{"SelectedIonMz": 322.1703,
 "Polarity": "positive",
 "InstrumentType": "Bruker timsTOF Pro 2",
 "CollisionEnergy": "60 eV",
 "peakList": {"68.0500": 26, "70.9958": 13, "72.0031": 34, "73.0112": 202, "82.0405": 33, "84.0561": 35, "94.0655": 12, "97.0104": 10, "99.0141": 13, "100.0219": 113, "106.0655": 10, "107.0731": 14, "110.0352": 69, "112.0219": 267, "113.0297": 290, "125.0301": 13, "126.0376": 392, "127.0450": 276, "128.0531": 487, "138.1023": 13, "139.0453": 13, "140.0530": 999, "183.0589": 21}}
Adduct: [M+H]+
Formula: C15H23N5OS
Smiles: Cc1csc(C(C)CNC(=O)Nc2cnn(CC(C)C)c2)n1
